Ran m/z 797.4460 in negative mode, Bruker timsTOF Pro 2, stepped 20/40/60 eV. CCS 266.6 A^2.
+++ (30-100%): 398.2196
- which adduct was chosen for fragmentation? [2M-H]-
- Neutral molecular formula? C21H29N5O3
